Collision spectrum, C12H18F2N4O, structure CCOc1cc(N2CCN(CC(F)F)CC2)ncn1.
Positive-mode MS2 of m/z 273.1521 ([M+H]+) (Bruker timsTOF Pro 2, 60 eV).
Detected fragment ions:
       mz        RA       ion
-----------------------------
   94.029       100   C5H4NO+
  111.056        97  C5H7N2O+
  124.051        65  C5H6N3O+
  138.067        58  C6H8N3O+
   68.013        55
   92.031        42  C3H4F2N+
   96.032        39  C4H4N2O+
   97.040        39  C4H5N2O+
   79.029        34   C4H3N2+
   88.056        30   C4H7FN+
   65.020        29   C2H3F2+
  108.062        22  C4H8F2N+
  107.061        22   C6H7N2+
  110.072        20
  110.047        20  C5H6N2O+
  109.077        19
